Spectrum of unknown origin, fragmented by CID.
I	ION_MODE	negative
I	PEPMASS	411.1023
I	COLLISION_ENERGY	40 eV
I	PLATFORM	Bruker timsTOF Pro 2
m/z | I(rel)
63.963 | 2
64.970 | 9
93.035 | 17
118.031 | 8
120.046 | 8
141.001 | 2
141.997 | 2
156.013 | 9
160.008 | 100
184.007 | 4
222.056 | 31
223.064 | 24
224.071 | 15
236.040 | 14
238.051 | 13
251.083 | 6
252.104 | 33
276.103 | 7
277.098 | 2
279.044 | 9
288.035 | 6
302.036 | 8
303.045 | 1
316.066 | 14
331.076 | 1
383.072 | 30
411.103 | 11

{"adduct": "[M-H]-", "fragments": "252.104 C16H14NO2-, 222.056 C14H8NO2-, 160.008 C5H6NO3S-", "formula": "C21H20N2O5S", "rdbe": "13", "groups": "amide; sulfonamide; benzene ring; furan", "smiles": "O=C(NC1CCOc2ccccc21)c1cccc(S(=O)(=O)NCc2ccco2)c1", "name": "N-(3,4-dihydro-2H-1-benzopyran-4-yl)-3-{[(furan-2-yl)methyl]sulfamoyl}benzamide"}
